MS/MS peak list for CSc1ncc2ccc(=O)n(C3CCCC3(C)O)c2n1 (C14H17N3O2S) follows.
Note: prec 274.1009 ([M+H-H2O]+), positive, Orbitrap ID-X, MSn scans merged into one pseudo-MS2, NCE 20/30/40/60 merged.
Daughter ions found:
81.070	138	C6H9+
103.029	174
121.039	376
179.015	69	C7H5N3OS+
194.038	999	C8H8N3OS+
274.101	219	C14H16N3OS+
